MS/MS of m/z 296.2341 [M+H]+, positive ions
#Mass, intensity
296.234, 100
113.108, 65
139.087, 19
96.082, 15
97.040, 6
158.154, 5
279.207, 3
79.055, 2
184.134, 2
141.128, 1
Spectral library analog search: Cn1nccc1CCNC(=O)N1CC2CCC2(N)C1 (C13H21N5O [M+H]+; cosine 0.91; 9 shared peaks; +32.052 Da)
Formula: C16H29N3O2
Functional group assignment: primary amine, urea, pyrrolidine
Connectivity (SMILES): CC(C)(CNC(=O)N1CC2CCC2(N)C1)C1CCOCC1
MS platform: Bruker timsTOF Pro 2
Energy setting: 20 eV
Collision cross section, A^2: 167.3
